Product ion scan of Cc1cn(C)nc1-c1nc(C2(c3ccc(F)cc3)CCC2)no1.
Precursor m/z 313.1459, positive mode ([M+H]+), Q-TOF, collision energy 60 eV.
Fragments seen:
75.0237 (I=12), 83.0298 (I=10), 95.0298 (I=11) (C6H4F+), 101.0391 (I=64) (C8H5+), 109.0453 (I=100) (C7H6F+), 121.0453 (I=66) (C8H6F+), 122.0721 (I=3), 123.0559 (I=24) (C6H7N2O+), 127.0549 (I=4), 128.0626 (I=6)
129.0452 (I=7), 129.0694 (I=3) (C10H9+), 133.0452 (I=9) (C9H6F+), 134.0529 (I=12) (C9H7F+), 146.0506 (I=5), 147.0607 (I=4) (C10H8F+)
